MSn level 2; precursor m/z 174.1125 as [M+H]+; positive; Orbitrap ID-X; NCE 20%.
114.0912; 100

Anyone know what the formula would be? C8H15NO3
Major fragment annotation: 114.0912 C6H12NO+
Annotated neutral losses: C2H4O2 (acetic acid) to 114.0912
Molecular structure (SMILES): CC(=O)NCCCCCC(=O)O
What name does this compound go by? 6-Acetamidohexanoic acid
